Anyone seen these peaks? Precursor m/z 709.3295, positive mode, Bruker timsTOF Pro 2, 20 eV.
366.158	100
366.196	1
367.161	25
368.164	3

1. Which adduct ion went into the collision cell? [2M+Na]+
2. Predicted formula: C19H22FN3O2
